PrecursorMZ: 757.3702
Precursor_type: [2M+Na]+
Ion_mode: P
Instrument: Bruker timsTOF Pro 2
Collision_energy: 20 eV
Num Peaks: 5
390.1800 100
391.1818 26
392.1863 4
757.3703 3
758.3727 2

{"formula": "C21H25N3O3"}
